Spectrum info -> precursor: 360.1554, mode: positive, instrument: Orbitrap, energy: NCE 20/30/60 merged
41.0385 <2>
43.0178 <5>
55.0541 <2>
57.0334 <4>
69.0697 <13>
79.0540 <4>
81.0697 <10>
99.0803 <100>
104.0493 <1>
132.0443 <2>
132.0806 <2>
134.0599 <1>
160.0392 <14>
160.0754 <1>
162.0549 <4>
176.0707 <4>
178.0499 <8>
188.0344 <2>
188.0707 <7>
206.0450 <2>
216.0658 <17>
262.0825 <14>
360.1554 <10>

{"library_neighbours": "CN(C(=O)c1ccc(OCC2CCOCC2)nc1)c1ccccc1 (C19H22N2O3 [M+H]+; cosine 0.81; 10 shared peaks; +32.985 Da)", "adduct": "[M+H]+", "formula": "C18H21N3O5", "rdbe": "10", "groups": "ester; benzene ring", "smiles": "Cc1c(C(=O)OCC2CCOCC2)nnn1-c1ccc2c(c1)OCCO2"}
